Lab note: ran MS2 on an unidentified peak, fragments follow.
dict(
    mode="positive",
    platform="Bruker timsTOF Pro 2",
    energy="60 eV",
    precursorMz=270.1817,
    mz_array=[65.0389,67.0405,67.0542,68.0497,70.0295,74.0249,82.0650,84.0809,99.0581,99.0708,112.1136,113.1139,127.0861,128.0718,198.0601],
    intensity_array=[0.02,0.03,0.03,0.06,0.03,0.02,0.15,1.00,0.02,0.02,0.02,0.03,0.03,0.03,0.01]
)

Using [M+H]+, the arithmetic 270.1817 - 1.0073 gives 269.1744 Da for M.
Mass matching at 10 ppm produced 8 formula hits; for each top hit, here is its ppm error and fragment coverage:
C13H23N3O3 +1.8 ppm, 95%
C7H24N7O2P +5.6 ppm, 72%
C11H20FN7 -7.4 ppm, 90%
C11H20FN7 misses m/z 128.0718; C13H23N3O3 gets it as C6H10NO2+.
The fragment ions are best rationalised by C13H23N3O3 (delta +1.8 ppm, RDBE 4).
Assign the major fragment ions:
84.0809 C5H10N+, loss of C8H14N2O3; tetrahydropyridinium (piperidine type)
82.0650 C5H8N+, loss of C8H16N2O3
68.0497 C4H6N+, loss of C9H18N2O3
67.0405 C4H5N+, loss of C9H19N2O3
Structure: CCOC(=O)N1CCC(NC(=O)NCC2CC2)CC1 (C13H23N3O3).
